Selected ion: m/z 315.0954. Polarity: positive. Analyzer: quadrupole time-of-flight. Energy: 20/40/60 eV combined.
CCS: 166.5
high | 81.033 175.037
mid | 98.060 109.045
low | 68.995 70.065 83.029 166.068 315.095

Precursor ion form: [M+H]+
Neutral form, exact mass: 314.0878
What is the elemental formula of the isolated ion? C14H14F3N2O3+
What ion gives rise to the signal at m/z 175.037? C8H6F3O+
Neutral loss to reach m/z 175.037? C6H8N2O2
What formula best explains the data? C14H13F3N2O3
Number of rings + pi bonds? 8
Suggested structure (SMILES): O=C(NCc1ccc(OC(F)(F)F)cc1)NCc1ccco1
